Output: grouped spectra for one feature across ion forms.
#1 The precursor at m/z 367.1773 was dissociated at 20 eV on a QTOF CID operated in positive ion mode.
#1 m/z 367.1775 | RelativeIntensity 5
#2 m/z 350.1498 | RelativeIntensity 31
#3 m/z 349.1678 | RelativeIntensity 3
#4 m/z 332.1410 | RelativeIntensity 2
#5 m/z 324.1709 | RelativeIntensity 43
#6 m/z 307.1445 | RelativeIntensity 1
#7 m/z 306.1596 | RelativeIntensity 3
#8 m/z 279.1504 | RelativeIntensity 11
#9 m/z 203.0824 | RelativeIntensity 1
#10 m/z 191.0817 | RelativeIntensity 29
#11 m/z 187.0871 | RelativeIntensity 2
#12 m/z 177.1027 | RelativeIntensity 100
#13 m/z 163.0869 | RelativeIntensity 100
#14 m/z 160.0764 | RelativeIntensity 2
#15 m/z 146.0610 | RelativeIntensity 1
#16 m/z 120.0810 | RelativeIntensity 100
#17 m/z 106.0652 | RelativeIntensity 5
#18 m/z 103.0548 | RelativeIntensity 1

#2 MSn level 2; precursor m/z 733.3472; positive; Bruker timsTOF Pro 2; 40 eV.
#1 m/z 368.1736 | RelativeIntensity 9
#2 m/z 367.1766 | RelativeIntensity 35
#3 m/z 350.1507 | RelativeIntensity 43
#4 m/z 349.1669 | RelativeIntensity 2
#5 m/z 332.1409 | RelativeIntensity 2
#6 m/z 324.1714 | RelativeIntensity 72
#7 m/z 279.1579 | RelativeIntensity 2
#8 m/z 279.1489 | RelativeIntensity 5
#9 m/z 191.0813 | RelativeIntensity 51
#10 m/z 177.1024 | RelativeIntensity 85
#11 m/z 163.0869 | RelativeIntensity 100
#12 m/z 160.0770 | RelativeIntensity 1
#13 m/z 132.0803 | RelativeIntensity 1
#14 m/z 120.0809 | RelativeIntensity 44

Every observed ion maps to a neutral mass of 366.1700 from 367.1773 as [M+H]+, 366.1700 from 733.3472 as [2M+H]+.
Suggest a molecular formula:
C20H22N4O3
Top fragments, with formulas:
from the [2M+H]+ precursor, 324.1714 C19H22N3O2+, 191.0813 C10H11N2O2+, 177.1024 C10H13N2O+, 163.0869 C9H11N2O+, 120.0809 C8H10N+
Identify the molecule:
2-(carbamoylamino)-N-(2-oxo-1-phenylpyrrolidin-3-yl)-3-phenylpropanamide
Suggested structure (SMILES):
NC(=O)NC(Cc1ccccc1)C(=O)NC1CCN(c2ccccc2)C1=O
